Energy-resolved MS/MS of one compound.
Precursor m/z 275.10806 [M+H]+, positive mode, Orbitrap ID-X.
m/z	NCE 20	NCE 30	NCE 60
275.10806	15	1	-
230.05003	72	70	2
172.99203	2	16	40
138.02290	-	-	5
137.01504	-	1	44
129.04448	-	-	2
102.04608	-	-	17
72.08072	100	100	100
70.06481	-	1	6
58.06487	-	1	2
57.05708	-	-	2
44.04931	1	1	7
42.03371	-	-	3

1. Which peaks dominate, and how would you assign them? 230.05003 C11H14Cl2N+, 172.99203 C8H7Cl2+, 137.01504 C8H6Cl+, 102.04608 C8H6+, 72.08072 C4H10N+
2. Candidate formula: C13H20Cl2N2
3. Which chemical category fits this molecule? Benzenoids > Benzene and substituted derivatives > Phenethylamines
4. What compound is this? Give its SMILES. CN(C)CCN(C)CCc1ccc(Cl)c(Cl)c1
